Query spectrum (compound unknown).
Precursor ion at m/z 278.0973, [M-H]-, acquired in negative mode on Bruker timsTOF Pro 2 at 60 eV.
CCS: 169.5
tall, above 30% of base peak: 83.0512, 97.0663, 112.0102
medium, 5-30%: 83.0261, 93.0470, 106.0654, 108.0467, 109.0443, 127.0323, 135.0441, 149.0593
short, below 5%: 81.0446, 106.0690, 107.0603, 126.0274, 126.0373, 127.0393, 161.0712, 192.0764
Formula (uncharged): C13H17N3O2S. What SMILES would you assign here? Cc1nc(NC(=O)CCc2c(C)noc2C)sc1C.
